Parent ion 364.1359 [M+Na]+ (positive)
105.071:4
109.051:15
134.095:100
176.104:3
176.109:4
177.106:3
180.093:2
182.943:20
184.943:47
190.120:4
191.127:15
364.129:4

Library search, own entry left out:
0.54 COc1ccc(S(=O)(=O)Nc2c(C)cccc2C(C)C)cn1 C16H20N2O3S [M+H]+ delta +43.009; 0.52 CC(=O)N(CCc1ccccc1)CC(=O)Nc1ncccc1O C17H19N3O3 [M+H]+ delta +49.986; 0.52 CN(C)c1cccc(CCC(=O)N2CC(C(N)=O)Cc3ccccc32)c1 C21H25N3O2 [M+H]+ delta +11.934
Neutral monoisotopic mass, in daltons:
341.1461
MolecularFormula:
C17H24FNO3S
Report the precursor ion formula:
C17H24FNNaO3S+
Determine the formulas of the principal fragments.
190.120 C10H17NNaO+, 176.104 C9H15NNaO+, 134.095 C7H13NNa+
Seeing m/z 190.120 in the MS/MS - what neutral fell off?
C7H7FO2S
Elucidated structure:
CC(C(=O)N(C)C1CCCCC1)S(=O)(=O)Cc1cccc(F)c1
Instrument:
Bruker timsTOF Pro 2
Energy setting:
40 eV
CCS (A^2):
183.1
